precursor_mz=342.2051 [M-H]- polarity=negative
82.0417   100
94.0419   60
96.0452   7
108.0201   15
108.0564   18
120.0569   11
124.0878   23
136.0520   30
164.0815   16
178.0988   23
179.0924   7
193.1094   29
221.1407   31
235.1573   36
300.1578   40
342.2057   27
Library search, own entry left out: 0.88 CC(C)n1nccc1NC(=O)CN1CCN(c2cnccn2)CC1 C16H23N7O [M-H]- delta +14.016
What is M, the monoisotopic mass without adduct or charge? 343.2121
Formulas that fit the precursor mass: C17H25N7O (+0.9 ppm), C16H29F4NO2 (-3.1 ppm), C12H25F4N7 (+4.7 ppm); 24 CHNOPSFCl formulas within 10 ppm
Top-ranked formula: C17H25N7O
Precursor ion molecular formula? C17H24N7O-
Top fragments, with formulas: 300.1578 C14H18N7O-, 94.0419 C4H4N3-, 82.0417 C3H4N3-
From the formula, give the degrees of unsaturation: 9
Proposed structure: CC(C(=O)Nc1ccnn1C(C)C)N1CCN(c2cnccn2)CC1
Give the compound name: N-[1-(propan-2-yl)-1H-pyrazol-5-yl]-2-[4-(pyrazin-2-yl)piperazin-1-yl]propanamide
Instrument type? Bruker timsTOF Pro 2
Which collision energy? 40 eV
CCS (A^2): 190.2
